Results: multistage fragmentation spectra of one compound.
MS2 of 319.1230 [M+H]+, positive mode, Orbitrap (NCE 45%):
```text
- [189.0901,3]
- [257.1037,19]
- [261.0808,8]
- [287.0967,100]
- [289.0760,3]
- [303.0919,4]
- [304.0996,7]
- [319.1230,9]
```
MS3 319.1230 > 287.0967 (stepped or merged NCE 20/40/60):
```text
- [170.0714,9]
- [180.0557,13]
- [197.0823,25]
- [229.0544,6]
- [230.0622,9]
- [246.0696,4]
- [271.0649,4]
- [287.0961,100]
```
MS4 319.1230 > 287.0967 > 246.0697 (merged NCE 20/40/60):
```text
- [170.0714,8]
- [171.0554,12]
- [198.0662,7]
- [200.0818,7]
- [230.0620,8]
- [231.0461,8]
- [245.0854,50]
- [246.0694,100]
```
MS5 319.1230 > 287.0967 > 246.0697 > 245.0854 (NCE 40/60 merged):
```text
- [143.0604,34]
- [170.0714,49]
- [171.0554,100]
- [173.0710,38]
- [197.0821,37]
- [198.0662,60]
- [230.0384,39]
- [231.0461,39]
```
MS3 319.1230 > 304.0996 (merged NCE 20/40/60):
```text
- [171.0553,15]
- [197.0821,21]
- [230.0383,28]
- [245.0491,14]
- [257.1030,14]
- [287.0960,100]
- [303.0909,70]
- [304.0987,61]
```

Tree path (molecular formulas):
C15H19N4O2S+ -(CH4O)-> C14H15N4OS+ -(C2H3N)-> C12H12N3OS+
C15H19N4O2S+ -(CH3)-> C14H16N4O2S+
FORMULA	C15H18N4O2S
SMILES	COc1ccc(NC(C)=O)cc1Nc1nc(SC)ncc1C
